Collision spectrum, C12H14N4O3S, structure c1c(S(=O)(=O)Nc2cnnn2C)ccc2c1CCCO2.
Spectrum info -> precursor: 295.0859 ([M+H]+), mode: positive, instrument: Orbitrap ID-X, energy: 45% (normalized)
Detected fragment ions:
large (30-100%): 98.0587 [C3H6N4+] | medium (5-30%): 55.0291	97.0509 [C3H5N4+]	161.0129 [C3H5N4O2S+]	161.0711	181.0320 [C9H9O2S+] | small (0-5%): 43.0292	56.0369	71.0478	105.0699 [C8H9+]	149.0598	197.0269 [C9H9O3S+]
